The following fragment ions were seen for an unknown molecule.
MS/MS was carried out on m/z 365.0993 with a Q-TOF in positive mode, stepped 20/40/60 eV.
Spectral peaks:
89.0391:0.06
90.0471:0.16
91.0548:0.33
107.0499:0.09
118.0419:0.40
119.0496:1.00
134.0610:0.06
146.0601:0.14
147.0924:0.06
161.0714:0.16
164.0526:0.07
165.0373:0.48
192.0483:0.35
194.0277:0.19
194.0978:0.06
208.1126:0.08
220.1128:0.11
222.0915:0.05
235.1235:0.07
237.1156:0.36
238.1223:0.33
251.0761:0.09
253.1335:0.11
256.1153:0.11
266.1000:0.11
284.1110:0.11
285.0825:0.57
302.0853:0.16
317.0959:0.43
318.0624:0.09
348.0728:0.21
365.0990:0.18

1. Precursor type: [M+H]+
2. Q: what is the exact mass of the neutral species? 364.0915
3. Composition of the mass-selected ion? C17H21N2O3S2+
4. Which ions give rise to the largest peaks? 285.0825 C16H15NO2S+, 165.0373 C9H9OS+, 119.0496 C8H7O+
5. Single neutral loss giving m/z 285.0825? CH6NOS
6. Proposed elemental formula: C17H20N2O3S2
7. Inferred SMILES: CSCc1ccc(C(=O)Nc2cc(S(N)(=O)=O)cc(C)c2C)cc1
8. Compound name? N-(2,3-dimethyl-5-sulfamoylphenyl)-4-[(methylsulfanyl)methyl]benzamide
